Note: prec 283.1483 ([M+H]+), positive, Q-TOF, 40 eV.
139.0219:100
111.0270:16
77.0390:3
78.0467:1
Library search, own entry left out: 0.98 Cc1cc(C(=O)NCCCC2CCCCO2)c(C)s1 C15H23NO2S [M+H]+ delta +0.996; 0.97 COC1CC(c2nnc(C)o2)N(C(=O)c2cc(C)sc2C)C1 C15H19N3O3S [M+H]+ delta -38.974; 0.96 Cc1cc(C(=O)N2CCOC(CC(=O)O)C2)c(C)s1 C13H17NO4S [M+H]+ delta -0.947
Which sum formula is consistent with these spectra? C14H22N2O2S
Can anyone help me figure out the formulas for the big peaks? 139.0219 C7H7OS+, 111.0270 C6H7S+
SMILES: Cc1cc(C(=O)N2CCN(CC(C)O)CC2)c(C)s1
